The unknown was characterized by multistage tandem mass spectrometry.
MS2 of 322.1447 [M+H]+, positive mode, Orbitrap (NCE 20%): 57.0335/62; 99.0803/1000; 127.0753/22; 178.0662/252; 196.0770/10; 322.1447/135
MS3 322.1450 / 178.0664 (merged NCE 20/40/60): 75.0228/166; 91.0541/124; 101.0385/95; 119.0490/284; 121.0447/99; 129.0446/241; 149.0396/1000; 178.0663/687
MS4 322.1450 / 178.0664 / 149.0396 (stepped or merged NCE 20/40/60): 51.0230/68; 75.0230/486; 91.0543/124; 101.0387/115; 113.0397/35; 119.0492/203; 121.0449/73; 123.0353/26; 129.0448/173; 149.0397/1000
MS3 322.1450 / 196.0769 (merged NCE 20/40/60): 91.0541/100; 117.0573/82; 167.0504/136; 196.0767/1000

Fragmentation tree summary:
C17H21FNO4+, minus C7H12O3 gives C10H9FNO+, minus CH3N gives C9H6FO+
C17H21FNO4+, minus C7H10O2 gives C10H11FNO2+
formula: C17H20FNO4
smiles: CC1(C(=O)N2CCc3cc(F)c(C(=O)O)cc3C2)CCCOC1
